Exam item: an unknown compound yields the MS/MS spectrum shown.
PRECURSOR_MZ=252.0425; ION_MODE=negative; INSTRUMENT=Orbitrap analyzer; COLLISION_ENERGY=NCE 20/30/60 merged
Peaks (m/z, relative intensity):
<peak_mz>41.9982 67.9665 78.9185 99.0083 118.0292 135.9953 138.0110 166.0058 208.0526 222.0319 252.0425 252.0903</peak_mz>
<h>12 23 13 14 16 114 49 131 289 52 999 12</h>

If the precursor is [M-H]-, then M = 252.0425 + 1.0073 = 253.0498 Da.
5 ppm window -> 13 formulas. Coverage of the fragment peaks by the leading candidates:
C10H8FN3O4 -0.4 ppm, 79%
C11H12NO4P -2.4 ppm, 95%
C12H12ClNO3 -3.1 ppm, 98%
C5H11F4N3O2S -4.1 ppm, 70%
Result: C12H12ClNO3 explains the most MS/MS signal at -3.1 ppm, RDBE 7.
Can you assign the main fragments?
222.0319 C11H9ClNO2-, loss of formaldehyde (CH2O)
208.0526 C11H11ClNO-, loss of carbon dioxide (CO2)
166.0058 C8H5ClNO-, loss of C4H6O2
138.0110 C7H5ClN-, loss of C5H6O3
135.9953 C7H3ClN-, loss of C5H8O3
Assign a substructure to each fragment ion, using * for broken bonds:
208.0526 *C1CC(=O)N(Cc2ccc(Cl)cc2)C1
166.0058 *C(=O)N(*)Cc1ccc(Cl)cc1
138.0110 *N(*)Cc1ccc(Cl)cc1
135.9953 *N(*)Cc1ccc(Cl)cc1
Structure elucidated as O=C(O)C1CC(=O)N(Cc2ccc(Cl)cc2)C1; its formula is C12H12ClNO3.
